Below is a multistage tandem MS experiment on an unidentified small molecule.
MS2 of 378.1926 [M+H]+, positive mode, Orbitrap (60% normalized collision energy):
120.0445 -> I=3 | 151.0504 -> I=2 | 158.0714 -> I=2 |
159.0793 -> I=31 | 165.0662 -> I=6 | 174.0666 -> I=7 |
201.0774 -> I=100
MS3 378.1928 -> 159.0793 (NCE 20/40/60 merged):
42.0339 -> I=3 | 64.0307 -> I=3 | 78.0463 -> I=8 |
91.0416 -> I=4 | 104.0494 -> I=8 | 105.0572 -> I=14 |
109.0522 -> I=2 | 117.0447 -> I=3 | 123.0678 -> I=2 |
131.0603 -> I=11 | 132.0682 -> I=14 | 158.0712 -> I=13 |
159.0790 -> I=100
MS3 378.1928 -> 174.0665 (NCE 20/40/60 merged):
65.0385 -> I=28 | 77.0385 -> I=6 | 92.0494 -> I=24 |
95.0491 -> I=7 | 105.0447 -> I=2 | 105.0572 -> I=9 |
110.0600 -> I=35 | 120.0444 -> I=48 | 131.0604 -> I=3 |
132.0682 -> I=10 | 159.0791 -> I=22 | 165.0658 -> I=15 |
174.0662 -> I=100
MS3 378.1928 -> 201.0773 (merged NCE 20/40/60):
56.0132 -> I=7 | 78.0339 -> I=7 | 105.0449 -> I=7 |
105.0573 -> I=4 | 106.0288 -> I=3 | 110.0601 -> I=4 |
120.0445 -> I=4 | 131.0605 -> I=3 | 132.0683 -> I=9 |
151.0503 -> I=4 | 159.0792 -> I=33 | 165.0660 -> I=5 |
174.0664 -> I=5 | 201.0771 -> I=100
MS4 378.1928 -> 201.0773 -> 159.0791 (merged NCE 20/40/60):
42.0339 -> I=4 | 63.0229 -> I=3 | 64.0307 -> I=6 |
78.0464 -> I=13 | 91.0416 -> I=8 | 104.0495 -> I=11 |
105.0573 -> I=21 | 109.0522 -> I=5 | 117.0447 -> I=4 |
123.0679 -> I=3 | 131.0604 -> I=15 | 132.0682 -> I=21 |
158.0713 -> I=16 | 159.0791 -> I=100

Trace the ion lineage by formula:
C21H24N5O2+ -(C12H15N2O2)-> C9H9N3+
C21H24N5O2+ -(C12H16N2O)-> C9H8N3O+
C21H24N5O2+ -(C11H15NO)-> C10H9N4O+ -(CNO)-> C9H9N3+
Question: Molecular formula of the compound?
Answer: C21H23N5O2
Question: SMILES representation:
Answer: CC1CN(C(=O)NCc2ccc(-n3ccnc3)nc2)CC(c2ccccc2)O1
